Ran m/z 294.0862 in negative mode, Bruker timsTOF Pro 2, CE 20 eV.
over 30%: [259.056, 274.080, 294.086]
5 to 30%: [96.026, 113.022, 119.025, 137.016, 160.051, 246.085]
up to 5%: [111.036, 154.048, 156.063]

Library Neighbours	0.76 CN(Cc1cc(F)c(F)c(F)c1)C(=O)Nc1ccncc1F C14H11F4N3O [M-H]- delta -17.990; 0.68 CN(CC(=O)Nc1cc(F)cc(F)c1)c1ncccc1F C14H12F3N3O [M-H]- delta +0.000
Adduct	[M-H]-
Formula	C14H12F3N3O
Fragments	274.080 C14H10F2N3O-; 259.056 C13H7F2N3O-; 246.085 C13H10F2N3-
Groups	urea; benzene ring; pyridine; aryl fluoride
Smiles	CN(Cc1ccc(F)c(F)c1)C(=O)Nc1ccncc1F
